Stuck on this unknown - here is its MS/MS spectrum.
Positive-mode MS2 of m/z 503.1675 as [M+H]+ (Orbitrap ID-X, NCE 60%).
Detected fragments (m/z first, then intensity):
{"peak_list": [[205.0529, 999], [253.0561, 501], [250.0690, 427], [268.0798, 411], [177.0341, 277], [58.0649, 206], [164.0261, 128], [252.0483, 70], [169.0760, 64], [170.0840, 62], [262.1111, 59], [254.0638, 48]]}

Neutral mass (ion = [M+H]+): 503.1675 - 1.0073 = 502.1602 Da.
Accurate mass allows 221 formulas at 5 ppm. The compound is C28H27ClN4OS (+1.6 ppm, 17 rings plus double bonds).
Here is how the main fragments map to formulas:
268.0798 C16H14NOS+, loss of C12H14ClN3
250.0690 C16H12NS+, loss of C12H16ClN3O
205.0529 C11H10ClN2+, loss of C17H18N2OS
164.0261 C9H7ClN+, loss of C19H21N3OS
58.0649 C3H8N+, loss of C25H20ClN3OS
Bond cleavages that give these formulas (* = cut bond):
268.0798 *CCNc1ccc(C)c2sc3ccccc3c(=O)c12
205.0529 *CCNc1ccnc2cc(Cl)ccc12
164.0261 *c1ccnc2cc(Cl)ccc12
Correct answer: Cc1ccc(NCCN(C)CCNc2ccnc3cc(Cl)ccc23)c2c(=O)c3ccccc3sc12 with formula C28H27ClN4OS
